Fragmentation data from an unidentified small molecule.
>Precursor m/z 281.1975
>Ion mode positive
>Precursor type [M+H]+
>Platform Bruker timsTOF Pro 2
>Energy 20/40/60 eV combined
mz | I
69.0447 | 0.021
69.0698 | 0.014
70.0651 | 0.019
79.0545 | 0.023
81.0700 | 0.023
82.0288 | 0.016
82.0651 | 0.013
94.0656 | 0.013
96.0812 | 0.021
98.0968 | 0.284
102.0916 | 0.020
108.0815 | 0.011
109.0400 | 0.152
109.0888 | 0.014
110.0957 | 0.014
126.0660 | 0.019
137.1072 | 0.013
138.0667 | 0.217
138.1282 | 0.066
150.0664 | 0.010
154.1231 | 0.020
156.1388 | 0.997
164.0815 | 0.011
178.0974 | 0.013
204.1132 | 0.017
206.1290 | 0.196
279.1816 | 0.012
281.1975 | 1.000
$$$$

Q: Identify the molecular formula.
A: C14H24N4O2
Q: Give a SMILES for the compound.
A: COc1ccnc(NCC2CCN(CC(C)O)CC2)n1
